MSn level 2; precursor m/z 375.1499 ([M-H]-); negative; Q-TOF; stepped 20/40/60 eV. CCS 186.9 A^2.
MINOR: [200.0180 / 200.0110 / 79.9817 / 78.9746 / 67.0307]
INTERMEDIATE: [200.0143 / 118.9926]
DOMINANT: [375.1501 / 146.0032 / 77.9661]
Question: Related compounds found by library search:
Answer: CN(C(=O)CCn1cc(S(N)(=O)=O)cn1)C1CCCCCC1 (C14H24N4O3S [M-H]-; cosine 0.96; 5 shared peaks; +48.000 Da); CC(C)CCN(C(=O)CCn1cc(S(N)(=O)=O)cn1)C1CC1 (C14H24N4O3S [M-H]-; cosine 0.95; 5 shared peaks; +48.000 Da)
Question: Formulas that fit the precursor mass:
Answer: C18H30ClO4P (+0.4 ppm), C12H23F3N4O6 (+0.6 ppm), C18H24N4O3S (+0.7 ppm), C12H29ClN4O5S (+6.5 ppm), C15H20N8O4 (-9.5 ppm); 97 CHNOPSFCl formulas within 10 ppm
Question: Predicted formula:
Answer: C18H24N4O3S
Question: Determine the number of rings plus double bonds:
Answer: 9
Question: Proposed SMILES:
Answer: NS(=O)(=O)c1cnn(CCC(=O)N2CCCC2CCc2ccccc2)c1
